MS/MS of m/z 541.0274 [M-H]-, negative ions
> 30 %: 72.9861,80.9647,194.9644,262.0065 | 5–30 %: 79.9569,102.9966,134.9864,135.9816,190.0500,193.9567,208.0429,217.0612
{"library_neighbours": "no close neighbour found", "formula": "C18H18N6O8S3", "precursor_ion": "C18H17N6O8S3-", "fragments": "208.0429 C10H10NO2S-; 80.9647 HO3S-; 79.9569 O3S-", "diagnostic_ions": "79.9569 = SO3 radical anion", "name": "Cefonicid", "smiles": "O=C(O)C1=C(CSc2nnnn2CS(=O)(=O)O)CSC2C(NC(=O)C(O)c3ccccc3)C(=O)N12", "instrument": "Orbitrap ID-X", "collision_energy": "NCE 30%"}
